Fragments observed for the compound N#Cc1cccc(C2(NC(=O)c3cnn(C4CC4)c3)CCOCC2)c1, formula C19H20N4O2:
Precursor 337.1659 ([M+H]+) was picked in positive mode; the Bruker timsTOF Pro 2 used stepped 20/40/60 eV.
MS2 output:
Tall [over 30%] at m/z 337.167 [C19H21N4O2+].
Medium [5 to 30%] at m/z 81.044 [C4H5N2+] 95.024 [C4H3N2O+] 109.077 [C6H9N2+] 116.051 [C8H6N+] 129.070 [C10H9+] 135.056 [C7H7N2O+] 152.082 [C7H10N3O+] 156.081 [C11H10N+].
Short [up to 5%] at m/z 68.013 107.061 [C6H7N2+] 109.072 130.065 [C9H8N+] 168.082 [C12H10N+].
